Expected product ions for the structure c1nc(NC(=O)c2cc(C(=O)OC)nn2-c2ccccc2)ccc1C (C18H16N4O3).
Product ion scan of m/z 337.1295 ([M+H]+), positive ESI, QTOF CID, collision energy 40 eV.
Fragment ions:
92.050 273 C6H6N+
135.056 175 C7H7N2O+
171.056 739 C10H7N2O+
196.051 164 C11H6N3O+
197.036 404 C11H5N2O2+
229.061 999 C12H9N2O3+
287.093 193 C17H11N4O+
319.120 140 C18H15N4O2+
